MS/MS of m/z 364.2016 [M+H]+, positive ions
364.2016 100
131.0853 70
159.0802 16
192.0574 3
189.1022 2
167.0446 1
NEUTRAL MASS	363.1947
CANDIDATE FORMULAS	C22H25N3O2 (-1.0 ppm), C15H30F4NO2P (-1.9 ppm), C11H28ClF2N7O2 (-4.9 ppm); 21 CHNOPSFCl formulas within 5 ppm
FORMULA	C22H25N3O2
FRAGMENTS	159.0802 C11H11O+; 131.0853 C10H11+
SMILES	C1(C(=O)NC2CCN(C(=O)c3ccncc3)CC2)(c2ccccc2C)CC1
INSTRUMENT	Orbitrap ID-X
COLLISION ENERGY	NCE 20%
